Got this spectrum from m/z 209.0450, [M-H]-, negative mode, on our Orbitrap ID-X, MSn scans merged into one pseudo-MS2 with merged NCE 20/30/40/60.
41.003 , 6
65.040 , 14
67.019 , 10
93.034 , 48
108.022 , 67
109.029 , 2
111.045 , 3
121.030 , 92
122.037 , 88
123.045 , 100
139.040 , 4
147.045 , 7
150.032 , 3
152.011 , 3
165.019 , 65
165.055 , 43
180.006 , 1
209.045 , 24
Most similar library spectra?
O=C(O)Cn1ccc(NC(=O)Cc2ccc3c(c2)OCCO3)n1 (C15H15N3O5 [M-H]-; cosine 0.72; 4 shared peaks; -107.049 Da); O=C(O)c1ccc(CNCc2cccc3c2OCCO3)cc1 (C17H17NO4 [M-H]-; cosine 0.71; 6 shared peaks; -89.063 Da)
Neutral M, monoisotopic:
210.0528
Which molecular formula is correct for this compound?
C10H10O5
Precursor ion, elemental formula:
C10H9O5-
Predicted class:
Benzoic acids and derivatives
What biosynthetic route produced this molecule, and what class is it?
Shikimates and Phenylpropanoids > Coumarins
Which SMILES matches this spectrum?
CC1OC(=O)c2c(O)ccc(O)c2C1O
Known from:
Paraconiothyrium sporulosum
